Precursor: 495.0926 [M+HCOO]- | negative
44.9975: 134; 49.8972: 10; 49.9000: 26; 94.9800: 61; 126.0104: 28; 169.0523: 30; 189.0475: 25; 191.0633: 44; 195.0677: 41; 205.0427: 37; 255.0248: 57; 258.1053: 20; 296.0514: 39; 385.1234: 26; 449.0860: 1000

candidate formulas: C22H21Cl2F5 (+0.8 ppm), C20H23ClN4O2S2 (-1.6 ppm), C20H29Cl2O3PS (-1.8 ppm), C13H21ClF2N4O9 (-4.7 ppm); 182 CHNOPSFCl formulas within 5 ppm
formula: C20H23ClN4O2S2
neutral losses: CH2O2 (formic acid from the adduct) to 449.0860
class: Organoheterocyclic compounds > Diazinanes > Piperazines
smiles: Cc1cc(-c2c(C)sc(C)c2S(=O)(=O)N2CCN(c3cccc(Cl)c3)CC2)n[nH]1
name: 1-(3-CHLOROPHENYL)-4-{[2,5-DIMETHYL-4-(3-METHYL-1H-PYRAZOL-5-YL)THIOPHEN-3-YL]SULFONYL}PIPERAZINE
instrument: Orbitrap ID-X
collision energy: 20% (normalized)
